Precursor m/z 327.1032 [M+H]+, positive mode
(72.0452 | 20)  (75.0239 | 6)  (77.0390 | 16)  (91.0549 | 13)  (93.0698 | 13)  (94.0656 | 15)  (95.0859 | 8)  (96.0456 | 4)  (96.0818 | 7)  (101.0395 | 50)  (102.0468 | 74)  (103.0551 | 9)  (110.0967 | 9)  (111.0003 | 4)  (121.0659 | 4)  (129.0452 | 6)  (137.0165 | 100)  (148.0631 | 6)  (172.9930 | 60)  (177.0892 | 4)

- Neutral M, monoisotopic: 326.0953
- Formulas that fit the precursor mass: C16H20Cl2N2O (+2.0 ppm), C11H20Cl2F4N2 (+6.0 ppm), C17H12F2N4O (-6.1 ppm), C12H20F2N2O2S2 (+7.7 ppm); 76 CHNOPSFCl formulas within 10 ppm
- What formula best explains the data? C16H20Cl2N2O
- Are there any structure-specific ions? 91.0549 = benzyl/tropylium; 77.0390 = phenyl
- Degrees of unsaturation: 7
- Best-matching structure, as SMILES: CC(NC(=O)C1C2CCC(C2)C1N)c1cccc(Cl)c1Cl
- What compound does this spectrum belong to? 3-amino-N-[1-(2,3-dichlorophenyl)ethyl]bicyclo[2.2.1]heptane-2-carboxamide
- Which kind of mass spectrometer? Bruker timsTOF Pro 2
- Energy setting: 60 eV
- CCS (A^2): 178.0
